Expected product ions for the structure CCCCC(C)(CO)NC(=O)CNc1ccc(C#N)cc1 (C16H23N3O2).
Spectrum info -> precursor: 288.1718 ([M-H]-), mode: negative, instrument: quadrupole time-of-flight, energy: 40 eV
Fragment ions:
117.046  1.00 [C7H5N2-]
102.034  0.89 [C7H4N-]
130.125  0.32 [C7H16NO-]
128.106  0.13
CCS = 178.4
